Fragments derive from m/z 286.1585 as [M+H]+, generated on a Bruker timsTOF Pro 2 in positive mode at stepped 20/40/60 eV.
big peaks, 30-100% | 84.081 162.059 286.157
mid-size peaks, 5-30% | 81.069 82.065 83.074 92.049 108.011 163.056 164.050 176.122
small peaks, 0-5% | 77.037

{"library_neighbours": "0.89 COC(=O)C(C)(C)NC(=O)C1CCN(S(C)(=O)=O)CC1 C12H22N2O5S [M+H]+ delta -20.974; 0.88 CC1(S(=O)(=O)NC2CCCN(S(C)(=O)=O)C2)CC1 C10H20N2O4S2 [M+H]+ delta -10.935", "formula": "C13H23N3O2S", "diagnostic_ions": "84.081 = tetrahydropyridinium (piperidine type)", "smiles": "CS(=O)(=O)N1CCC(NC2CCCC(C#N)C2)CC1", "name": "3-[(1-methanesulfonylpiperidin-4-yl)amino]cyclohexane-1-carbonitrile"}
